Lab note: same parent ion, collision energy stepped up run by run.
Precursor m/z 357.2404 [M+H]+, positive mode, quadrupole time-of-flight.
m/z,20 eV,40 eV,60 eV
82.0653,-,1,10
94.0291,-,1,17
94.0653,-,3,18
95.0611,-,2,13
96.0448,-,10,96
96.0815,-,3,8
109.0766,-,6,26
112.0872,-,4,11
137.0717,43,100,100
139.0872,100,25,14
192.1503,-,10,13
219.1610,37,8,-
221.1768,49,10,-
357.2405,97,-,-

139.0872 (C7H11N2O+) is most intense at low collision energy but is overtaken by 137.0717 (C7H9N2O+) at high collision energy.
1. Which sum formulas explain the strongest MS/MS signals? 221.1768 C12H21N4+, 219.1610 C12H19N4+, 192.1503 C11H18N3+, 139.0872 C7H11N2O+, 137.0717 C7H9N2O+, 112.0872 C5H10N3+, 109.0766 C6H9N2+, 95.0611 C5H7N2+
2. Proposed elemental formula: C19H28N6O
3. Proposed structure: COc1ncc(CN2CC(c3nc(C(C)C)n[nH]3)C(C3CC3)C2)c(C)n1
